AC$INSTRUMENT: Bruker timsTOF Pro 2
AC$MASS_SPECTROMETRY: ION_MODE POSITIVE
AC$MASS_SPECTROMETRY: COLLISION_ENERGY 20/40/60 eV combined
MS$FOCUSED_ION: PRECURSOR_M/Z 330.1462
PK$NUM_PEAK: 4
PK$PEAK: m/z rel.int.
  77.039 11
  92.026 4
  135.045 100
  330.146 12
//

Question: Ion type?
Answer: [M+H]+
Question: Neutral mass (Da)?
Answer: 329.1376
Question: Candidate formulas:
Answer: C12H22F3N3O2S (+1.3 ppm), C17H19N3O4 (+4.2 ppm), C11H20N7O3P (+7.3 ppm), C14H20F5NO2 (-7.6 ppm); 45 CHNOPSFCl formulas within 10 ppm
Question: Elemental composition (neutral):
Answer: C17H19N3O4
Question: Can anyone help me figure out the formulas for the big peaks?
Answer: 135.045 C8H7O2+; 92.026 C4H2N3+; 77.039 C6H5+
Question: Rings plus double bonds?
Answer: 10
Question: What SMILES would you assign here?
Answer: C(=O)(O)c1cn[nH]c1C1CCCCN1C(=O)c1ccccc1OC
